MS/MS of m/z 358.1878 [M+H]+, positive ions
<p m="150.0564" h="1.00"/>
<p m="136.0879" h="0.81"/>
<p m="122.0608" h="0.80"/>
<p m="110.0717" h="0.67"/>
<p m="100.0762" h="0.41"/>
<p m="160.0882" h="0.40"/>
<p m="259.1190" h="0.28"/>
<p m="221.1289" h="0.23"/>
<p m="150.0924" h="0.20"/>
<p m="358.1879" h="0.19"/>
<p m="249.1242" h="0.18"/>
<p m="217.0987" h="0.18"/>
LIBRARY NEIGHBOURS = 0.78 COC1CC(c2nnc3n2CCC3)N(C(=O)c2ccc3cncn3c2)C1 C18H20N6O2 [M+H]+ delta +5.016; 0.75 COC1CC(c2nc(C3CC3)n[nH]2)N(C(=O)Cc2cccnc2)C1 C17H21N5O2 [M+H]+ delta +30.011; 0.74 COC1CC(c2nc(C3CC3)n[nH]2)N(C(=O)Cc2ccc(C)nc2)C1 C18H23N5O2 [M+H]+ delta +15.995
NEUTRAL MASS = 357.1801
CANDIDATE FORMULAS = C18H23N5O3 (+1.2 ppm), C18H31NO2S2 (+2.5 ppm), C14H29ClFN3O4 (-7.1 ppm), C16H22F3N5O (+8.1 ppm); 45 CHNOPSFCl formulas within 10 ppm
FORMULA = C18H23N5O3
FRAGMENTS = 150.0564 C8H8NO2+, 136.0879 C7H10N3+, 122.0608 C7H8NO+
SMILES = O(C)C1CC(c2nnc3n2CCC3)N(C(=O)c2noc3c2CCCC3)C1
INSTRUMENT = Bruker timsTOF Pro 2
COLLISION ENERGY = 40 eV
CCS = 188.1
